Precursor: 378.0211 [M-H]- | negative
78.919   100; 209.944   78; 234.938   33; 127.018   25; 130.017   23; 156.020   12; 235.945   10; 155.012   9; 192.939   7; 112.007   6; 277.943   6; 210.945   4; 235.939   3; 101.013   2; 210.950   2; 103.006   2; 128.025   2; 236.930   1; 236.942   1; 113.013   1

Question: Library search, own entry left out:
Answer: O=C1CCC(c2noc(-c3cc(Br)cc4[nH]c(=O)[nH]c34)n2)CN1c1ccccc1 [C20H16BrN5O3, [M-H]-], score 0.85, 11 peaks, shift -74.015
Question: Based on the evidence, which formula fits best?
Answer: C14H14BrN5O3
Question: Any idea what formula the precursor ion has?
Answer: C14H13BrN5O3-
Question: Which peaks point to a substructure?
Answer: 78.919 = bromide
Question: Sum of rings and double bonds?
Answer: 10
Question: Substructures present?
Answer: amide, benzene ring, imidazole, aryl bromide
Question: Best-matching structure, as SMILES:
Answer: CC(=O)NC(C)(C)c1noc(-c2cc(Br)cc3[nH]c(=O)[nH]c23)n1
Question: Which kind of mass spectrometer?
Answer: Bruker timsTOF Pro 2
Question: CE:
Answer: 60 eV
Question: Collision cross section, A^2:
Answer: 183.8
